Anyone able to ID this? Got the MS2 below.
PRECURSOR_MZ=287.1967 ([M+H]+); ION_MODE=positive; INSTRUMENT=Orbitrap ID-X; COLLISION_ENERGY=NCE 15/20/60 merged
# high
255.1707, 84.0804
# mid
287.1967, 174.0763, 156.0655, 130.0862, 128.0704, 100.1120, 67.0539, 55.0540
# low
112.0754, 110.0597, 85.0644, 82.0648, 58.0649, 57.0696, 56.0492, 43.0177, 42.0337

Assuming [M+H]+, what neutral mass results? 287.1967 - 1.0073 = 286.1894 Da.
Considering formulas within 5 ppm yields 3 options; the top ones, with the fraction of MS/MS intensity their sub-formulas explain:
C14H26N2O4 +0.6 ppm, 100%
C15H22N6 -4.1 ppm, 42%
C17H25F3 -4.9 ppm, 8%
Alternative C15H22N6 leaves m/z 255.1707 unexplained; C14H26N2O4 annotates it as C13H23N2O3+.
The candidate C14H26N2O4 wins on explained fragment intensity; error +0.6 ppm, RDBE 3.
Consistent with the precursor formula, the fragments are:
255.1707 C13H23N2O3+, loss of methanol (CH4O)
130.0862 C6H12NO2+, loss of C8H15NO2
128.0704 C6H10NO2+, loss of C8H17NO2
100.1120 C6H14N+, loss of C8H13NO4
84.0804 C5H10N+, loss of C9H17NO4
67.0539 C5H7+, loss of C9H20N2O4
55.0540 C4H7+, loss of C10H20N2O4
We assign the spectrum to 1-[(2-ethyl-2-methoxybutyl)carbamoyl]-3-methylpyrrolidine-3-carboxylic acid, formula C14H26N2O4, SMILES CCC(CC)(CNC(=O)N1CCC(C)(C(=O)O)C1)OC.
